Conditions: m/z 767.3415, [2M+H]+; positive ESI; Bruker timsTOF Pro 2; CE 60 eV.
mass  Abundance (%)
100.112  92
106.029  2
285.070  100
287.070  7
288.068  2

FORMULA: C21H25N3O2S
NAME: N-[3-(3-ethylpyrrolidine-1-carbonyl)-4,5,6,7-tetrahydro-1-benzothiophen-2-yl]pyridine-3-carboxamide
SMILES: CCC1CCN(C(=O)c2c(NC(=O)c3cccnc3)sc3c2CCCC3)C1
